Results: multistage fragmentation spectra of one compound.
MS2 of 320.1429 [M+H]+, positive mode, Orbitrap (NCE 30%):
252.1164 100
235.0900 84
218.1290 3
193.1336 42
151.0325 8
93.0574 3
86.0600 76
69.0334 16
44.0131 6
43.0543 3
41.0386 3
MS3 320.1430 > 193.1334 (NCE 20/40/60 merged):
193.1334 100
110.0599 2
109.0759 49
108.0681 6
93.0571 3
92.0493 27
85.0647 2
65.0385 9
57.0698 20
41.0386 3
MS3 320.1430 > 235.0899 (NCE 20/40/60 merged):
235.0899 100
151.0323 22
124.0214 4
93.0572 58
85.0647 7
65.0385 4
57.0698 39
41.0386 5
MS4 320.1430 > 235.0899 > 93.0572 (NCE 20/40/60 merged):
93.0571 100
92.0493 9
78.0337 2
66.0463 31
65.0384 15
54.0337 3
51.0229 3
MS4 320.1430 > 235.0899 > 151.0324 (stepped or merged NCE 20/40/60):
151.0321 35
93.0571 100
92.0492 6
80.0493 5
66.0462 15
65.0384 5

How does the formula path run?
C16H22N3O2S+ -(C5H5NOS)-> C11H17N2O+
C16H22N3O2S+ -(C4H7NO)-> C12H15N2OS+ -(C6H8NOS)-> C6H7N+
C16H22N3O2S+ -(C4H7NO)-> C12H15N2OS+ -(C5H8O)-> C7H7N2S+
Question: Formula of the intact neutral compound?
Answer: C16H21N3O2S
Question: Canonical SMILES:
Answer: CC(C)CC(=O)Nc1ccc(NC(=S)NC(=O)C2CC2)cc1
